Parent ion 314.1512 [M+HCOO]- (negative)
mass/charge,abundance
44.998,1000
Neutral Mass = 269.1528
Candidate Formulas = C8H21ClFN7 (-0.4 ppm), C16H19N3O (+0.7 ppm), C8H23N5O3S (+3.1 ppm); 4 CHNOPSFCl formulas within 5 ppm
Formula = C16H19N3O
Smiles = C1(Nc2ccccc2)CCN(C(=O)CC2(C#N)CC2)C1
Instrument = Orbitrap ID-X
Collision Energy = 15% (normalized)
